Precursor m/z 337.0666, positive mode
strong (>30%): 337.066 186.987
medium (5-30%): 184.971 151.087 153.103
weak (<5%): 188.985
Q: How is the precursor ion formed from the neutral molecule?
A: [M+H]+
Q: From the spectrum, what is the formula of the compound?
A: C14H17BrN4O
Q: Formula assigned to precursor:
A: C14H18BrN4O+
Q: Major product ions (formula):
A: 186.987 C6H8BrN2+; 184.971 C6H6BrN2+; 153.103 C8H13N2O+; 151.087 C8H11N2O+
Q: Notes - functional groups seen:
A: pyridine; pyrazole; aryl bromide
Q: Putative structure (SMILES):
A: Cn1cc(C2OCCC2CNc2cncc(Br)c2)cn1
Q: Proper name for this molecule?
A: rac-5-bromo-N-{[(2R,3S)-2-(1-methyl-1H-pyrazol-4-yl)oxolan-3-yl]methyl}pyridin-3-amine
Q: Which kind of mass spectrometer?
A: Bruker timsTOF Pro 2
Q: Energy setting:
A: 20 eV
Q: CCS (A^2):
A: 173.2
